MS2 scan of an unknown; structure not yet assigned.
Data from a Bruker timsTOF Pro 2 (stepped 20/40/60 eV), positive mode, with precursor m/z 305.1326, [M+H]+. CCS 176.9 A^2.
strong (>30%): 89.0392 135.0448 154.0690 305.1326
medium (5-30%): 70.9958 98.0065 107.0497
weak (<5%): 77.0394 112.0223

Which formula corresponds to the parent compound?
C16H20N2O2S
Which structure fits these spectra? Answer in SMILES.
CC(C)(C)c1nc(CNC(=O)c2cccc(CO)c2)cs1
